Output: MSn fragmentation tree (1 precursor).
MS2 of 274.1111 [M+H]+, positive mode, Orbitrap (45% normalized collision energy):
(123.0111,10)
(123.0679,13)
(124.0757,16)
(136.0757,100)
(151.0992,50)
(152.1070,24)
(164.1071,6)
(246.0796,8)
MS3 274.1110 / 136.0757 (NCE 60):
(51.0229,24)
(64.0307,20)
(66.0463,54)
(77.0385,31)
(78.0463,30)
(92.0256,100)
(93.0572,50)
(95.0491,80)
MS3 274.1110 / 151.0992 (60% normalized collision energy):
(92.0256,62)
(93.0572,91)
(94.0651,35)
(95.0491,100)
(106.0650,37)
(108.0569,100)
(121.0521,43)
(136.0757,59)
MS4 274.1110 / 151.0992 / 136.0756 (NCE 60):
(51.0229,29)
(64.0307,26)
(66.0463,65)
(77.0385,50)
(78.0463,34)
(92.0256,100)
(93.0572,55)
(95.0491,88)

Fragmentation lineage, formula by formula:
C12H20NO4S+, minus C4H10O3S gives C8H10NO+
C12H20NO4S+, minus C3H7O3S gives C9H13NO+, minus CH3 gives C8H10NO+
Which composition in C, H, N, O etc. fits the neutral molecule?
C12H19NO4S
Enter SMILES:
CCN(CCCS(=O)(=O)O)c1cccc(OC)c1
